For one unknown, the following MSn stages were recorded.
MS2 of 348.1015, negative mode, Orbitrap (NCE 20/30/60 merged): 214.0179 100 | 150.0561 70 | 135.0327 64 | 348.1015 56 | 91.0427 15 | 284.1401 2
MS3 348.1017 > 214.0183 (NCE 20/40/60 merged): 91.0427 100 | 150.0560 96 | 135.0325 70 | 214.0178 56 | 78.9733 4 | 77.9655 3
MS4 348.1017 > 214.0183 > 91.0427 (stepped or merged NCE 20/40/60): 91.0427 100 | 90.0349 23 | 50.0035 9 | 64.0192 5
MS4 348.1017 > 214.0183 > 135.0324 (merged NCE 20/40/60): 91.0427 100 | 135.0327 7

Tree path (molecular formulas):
C16H18N3O4S- -(C8H10N2)-> C8H8NO4S- -(C2H3O4S)-> C6H5N-
1. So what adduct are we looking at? [M-H]-
2. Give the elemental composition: C16H19N3O4S
3. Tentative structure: COC(=O)c1ccc(S(=O)(=O)NCc2cnn3c2CCCC3)cc1
